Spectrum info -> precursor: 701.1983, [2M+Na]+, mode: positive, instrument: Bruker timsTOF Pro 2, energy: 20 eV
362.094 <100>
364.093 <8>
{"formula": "C18H17N3O2S"}
